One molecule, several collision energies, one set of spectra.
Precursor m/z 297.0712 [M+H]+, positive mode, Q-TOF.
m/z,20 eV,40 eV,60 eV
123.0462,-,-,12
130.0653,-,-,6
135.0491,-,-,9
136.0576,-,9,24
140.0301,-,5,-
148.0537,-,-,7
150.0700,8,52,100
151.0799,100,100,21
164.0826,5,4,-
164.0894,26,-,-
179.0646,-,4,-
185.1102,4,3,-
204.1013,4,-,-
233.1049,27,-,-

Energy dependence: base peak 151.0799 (C9H10FN+) at low CE -> 150.0700 (C9H9FN+) at high CE.
formula	C13H13FN2O3S
smiles	O=S(=O)(Cc1ccon1)N1CCCc2ccc(F)cc21
